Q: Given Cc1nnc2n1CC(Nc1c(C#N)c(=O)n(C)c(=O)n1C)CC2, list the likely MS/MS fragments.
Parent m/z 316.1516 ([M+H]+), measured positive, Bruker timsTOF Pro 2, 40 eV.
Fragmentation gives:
mz: 95.061, rel: 4.0, assignment: C5H7N2+
mz: 107.025, rel: 8.9, assignment: C5H3N2O+
mz: 134.072, rel: 4.9, assignment: C7H8N3+
mz: 136.088, rel: 100.0, assignment: C7H10N3+
mz: 162.067, rel: 10.2, assignment: C8H8N3O+
mz: 163.075, rel: 3.7
mz: 176.082, rel: 4.2, assignment: C9H10N3O+
mz: 179.093, rel: 6.9, assignment: C8H11N4O+
mz: 181.073, rel: 5.5, assignment: C7H9N4O2+
mz: 193.073, rel: 3.8, assignment: C8H9N4O2+
mz: 219.089, rel: 15.7, assignment: C10H11N4O2+
mz: 228.089, rel: 4.2
mz: 230.104, rel: 7.6
mz: 233.104, rel: 4.0, assignment: C11H13N4O2+
mz: 259.131, rel: 19.0, assignment: C12H15N6O+
mz: 316.153, rel: 13.2, assignment: C14H18N7O2+
CCS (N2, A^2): 175.6
